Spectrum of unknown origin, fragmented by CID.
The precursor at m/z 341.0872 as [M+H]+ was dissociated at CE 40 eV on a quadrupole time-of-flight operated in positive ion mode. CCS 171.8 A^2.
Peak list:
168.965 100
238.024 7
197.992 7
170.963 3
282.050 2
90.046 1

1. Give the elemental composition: C15H21BrN2O2
2. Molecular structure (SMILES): CNC(=O)CN(Cc1cccc(Br)c1)C1CCOCC1
3. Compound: 2-{[(3-bromophenyl)methyl](oxan-4-yl)amino}-N-methylacetamide
